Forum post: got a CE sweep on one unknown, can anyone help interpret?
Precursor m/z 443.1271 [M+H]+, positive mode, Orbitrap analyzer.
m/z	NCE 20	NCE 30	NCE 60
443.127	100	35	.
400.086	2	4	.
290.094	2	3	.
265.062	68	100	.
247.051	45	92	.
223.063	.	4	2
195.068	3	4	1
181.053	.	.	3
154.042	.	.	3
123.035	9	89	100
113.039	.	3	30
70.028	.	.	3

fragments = 247.051 C12H8FN2O3+
formula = C22H20ClFN4O3
smiles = COc1cc(=O)n(-c2ccc(F)cc2)nc1C(=O)N1CCN(c2cccc(Cl)c2)CC1
